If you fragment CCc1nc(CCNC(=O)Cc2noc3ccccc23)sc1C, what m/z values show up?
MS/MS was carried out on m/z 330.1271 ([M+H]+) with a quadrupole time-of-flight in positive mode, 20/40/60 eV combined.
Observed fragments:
(330.128, 40) [C17H20N3O2S+]
(171.096, 13) [C8H15N2S+]
(160.040, 8) [C9H6NO2+]
(156.066, 5)
(154.069, 100) [C8H12NS+]
(142.069, 11) [C7H12NS+]
(139.046, 14) [C7H9NS+]
(132.045, 4) [C8H6NO+]
